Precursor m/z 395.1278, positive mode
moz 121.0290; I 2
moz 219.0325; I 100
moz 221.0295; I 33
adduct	[M+H]+
formula	C21H19ClN4O2
precursor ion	C21H20ClN4O2+
fragments	219.0325 C11H8ClN2O+
smiles	Cc1c(C(=O)Nc2ccc(C(=O)NC3CC3)cc2)cnn1-c1ccccc1Cl
instrument	Bruker timsTOF Pro 2
collision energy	40 eV
ccs	207.7
